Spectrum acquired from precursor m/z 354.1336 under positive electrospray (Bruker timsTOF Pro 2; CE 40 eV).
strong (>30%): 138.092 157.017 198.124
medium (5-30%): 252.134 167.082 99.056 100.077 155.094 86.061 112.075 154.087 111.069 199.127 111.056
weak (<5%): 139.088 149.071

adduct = [M+H]+
formula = C15H20ClN5O3
smiles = CN(C(=O)CCn1cc(Cl)cn1)C1COCC1Oc1cnn(C)c1
